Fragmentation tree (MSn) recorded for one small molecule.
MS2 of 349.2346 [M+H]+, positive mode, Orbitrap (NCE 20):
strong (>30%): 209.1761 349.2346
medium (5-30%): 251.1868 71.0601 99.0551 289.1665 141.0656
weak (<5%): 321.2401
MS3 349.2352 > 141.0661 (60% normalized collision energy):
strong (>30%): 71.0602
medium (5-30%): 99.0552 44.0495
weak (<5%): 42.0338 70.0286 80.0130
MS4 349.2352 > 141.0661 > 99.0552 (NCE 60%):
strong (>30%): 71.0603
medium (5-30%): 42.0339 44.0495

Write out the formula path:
C17H29N6O2+ -(C11H20N4)-> C6H9N2O2+ -(C2H2O)-> C4H7N2O+
1. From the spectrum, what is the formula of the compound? C17H28N6O2
2. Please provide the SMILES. CCCCCn1nc(C)c(C=NNC(=O)CC2NCCNC2=O)c1C
